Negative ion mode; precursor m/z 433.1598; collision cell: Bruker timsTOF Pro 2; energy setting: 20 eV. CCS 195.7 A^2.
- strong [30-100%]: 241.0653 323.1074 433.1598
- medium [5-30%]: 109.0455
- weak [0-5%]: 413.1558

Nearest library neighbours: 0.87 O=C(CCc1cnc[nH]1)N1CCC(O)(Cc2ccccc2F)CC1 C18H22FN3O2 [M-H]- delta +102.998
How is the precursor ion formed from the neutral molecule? [M-H]-
Empirical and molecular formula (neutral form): C22H27FN2O4S
Molecular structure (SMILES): N(C(C)C)S(=O)(=O)c1cccc(C(=O)N2CCC(O)(Cc3ccccc3F)CC2)c1
Known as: 3-{4-[(2-fluorophenyl)methyl]-4-hydroxypiperidine-1-carbonyl}-N-(propan-2-yl)benzene-1-sulfonamide
